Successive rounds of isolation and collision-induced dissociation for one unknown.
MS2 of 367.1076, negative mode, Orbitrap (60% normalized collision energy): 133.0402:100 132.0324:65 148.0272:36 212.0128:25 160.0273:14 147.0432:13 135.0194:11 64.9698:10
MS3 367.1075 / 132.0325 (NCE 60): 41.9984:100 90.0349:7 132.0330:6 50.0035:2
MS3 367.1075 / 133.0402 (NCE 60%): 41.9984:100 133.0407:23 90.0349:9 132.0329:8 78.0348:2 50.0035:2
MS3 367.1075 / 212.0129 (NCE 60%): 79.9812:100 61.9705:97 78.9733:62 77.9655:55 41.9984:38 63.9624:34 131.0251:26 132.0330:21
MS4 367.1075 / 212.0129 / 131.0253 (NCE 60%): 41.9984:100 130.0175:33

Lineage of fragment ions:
C15H19N4O5S-, minus C8H15N2O4S gives C7H4N2O-
C15H19N4O5S-, minus C8H14N2O4S gives C7H5N2O-
C15H19N4O5S-, minus C8H13NO2 gives C7H6N3O3S-, minus H3NO2S gives C7H3N2O-
How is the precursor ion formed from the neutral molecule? [M-H]-
Which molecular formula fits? C15H20N4O5S
Name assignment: N-tert-butyl-2-(2,3-dioxo-1,2,3,4-tetrahydroquinoxaline-6-sulfonamido)propanamide
Output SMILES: CC(NS(=O)(=O)c1ccc2[nH]c(=O)c(=O)[nH]c2c1)C(=O)NC(C)(C)C
